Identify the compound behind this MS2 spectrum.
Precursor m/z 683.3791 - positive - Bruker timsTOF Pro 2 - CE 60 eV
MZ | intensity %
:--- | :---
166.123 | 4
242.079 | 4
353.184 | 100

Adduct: [2M+Na]+
Formula: C19H26N2O3
Groups: amide; lactam; alcohol; benzene ring; pyrrolidine
Smiles: CC(C)(O)C1CCCN1C(=O)CCN1C(=O)CCc2ccccc21
